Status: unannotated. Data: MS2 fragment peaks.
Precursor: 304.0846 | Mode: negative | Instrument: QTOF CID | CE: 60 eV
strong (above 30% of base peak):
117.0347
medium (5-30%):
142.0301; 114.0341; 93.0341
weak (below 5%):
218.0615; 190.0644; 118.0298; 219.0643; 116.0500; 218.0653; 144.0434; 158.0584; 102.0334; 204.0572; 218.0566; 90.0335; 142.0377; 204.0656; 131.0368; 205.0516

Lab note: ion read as [M-H]-, so M = 304.0846 + 1.0073 = 305.0919 Da.
Neutral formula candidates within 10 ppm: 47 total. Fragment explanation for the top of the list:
C13H12FN5O3 -1.8 ppm, 98%
C16H11N5O2 +2.0 ppm, 100%
C11H11F4N5O +6.2 ppm, 99%
C13H17F2NO3S +7.1 ppm, 99%
Coverage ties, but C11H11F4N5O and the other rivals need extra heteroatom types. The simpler C16H11N5O2 is right (+2.0 ppm; RDBE 14).
Taking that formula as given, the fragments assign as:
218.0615 C15H8NO-, loss of CH2N4O
190.0644 C14H8N-, loss of C2H2N4O2
144.0434 C9H6NO-, loss of C7H4N4O
142.0301 C9H4NO-, loss of C7H6N4O
118.0298 C7H4NO-, loss of C9H6N4O
117.0347 C8H5O-, loss of C8H5N5O
116.0500 C8H6N-, loss of C8H4N4O2
114.0341 C8H4N-, loss of C8H6N4O2
102.0334 C7H4N-, loss of C9H6N4O2
Product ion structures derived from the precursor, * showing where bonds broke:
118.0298 *C(=O)Nc1cccc(*)c1
117.0347 *c1cc2ccccc2o1
The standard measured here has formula C16H11N5O2 and structure o1c(C(=O)Nc2cccc(-c3nn[nH]n3)c2)cc2ccccc12.
